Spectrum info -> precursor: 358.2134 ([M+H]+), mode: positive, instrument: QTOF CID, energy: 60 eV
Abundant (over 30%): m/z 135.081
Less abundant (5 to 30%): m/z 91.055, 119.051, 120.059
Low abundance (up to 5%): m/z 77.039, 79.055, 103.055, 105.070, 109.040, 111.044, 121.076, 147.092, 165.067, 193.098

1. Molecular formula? C20H27N3O3
2. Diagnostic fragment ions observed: 91.055 = benzyl/tropylium, 77.039 = phenyl
3. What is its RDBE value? 9
4. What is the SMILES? COc1ccc(CN(C)C(=O)C2CCCOC2c2nccn2C)cc1C
